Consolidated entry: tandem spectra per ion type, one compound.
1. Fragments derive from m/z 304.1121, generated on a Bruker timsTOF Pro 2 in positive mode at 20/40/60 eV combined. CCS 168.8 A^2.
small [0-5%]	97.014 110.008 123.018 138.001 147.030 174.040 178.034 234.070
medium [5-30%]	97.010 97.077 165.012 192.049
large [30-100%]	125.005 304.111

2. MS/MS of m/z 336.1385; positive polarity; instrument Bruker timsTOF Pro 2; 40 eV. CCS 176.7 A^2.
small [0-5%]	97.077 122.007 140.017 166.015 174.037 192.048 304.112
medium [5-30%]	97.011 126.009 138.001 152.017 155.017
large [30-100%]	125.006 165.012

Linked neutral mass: 335.1310 from 304.1121 as [M+H-CH3OH]+, 335.1312 from 336.1385 as [M+H]+
Formula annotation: C16H21N3O3S
What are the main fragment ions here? from the [M+H]+ precursor, 155.017 C7H7O2S+; 152.017 C7H6NOS+; 138.001 C6H4NOS+; 125.006 C6H5OS+; 97.011 C5H5S+
Resolved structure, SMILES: COCc1ccsc1C(=O)N1CCCC1c1noc(C(C)C)n1
